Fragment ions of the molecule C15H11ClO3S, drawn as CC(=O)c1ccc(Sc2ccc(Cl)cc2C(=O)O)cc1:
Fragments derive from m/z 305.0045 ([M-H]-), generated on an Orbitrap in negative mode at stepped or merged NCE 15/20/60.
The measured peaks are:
135.0447:7%; 142.9720:5% (C6H4ClS-); 151.0215:25% (C8H7OS-); 217.9955:4% (C12H7ClS-); 261.0141:100% (C14H10ClOS-); 305.0037:4% (C15H10ClO3S-)
